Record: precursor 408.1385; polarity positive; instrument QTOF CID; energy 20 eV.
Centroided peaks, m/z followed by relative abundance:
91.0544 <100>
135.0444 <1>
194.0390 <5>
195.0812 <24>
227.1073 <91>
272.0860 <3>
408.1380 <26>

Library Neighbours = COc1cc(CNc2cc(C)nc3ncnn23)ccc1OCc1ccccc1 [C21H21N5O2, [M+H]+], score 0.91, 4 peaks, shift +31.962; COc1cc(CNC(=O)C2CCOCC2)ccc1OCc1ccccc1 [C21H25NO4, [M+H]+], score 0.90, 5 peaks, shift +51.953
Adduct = [M+H]+
Neutral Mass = 407.1304
Candidate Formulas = C22H21N3O3S (+2.1 ppm), C17H28Cl2N3O2P (+3.9 ppm), C19H25N3O3S2 (-6.2 ppm), C14H20ClF2N7O3 (+6.9 ppm); 156 CHNOPSFCl formulas within 10 ppm
Formula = C22H21N3O3S
Diagnostic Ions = 91.0544 = benzyl/tropylium
Smiles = COc1cc(CNC(=O)Cc2cn3ccsc3n2)ccc1OCc1ccccc1
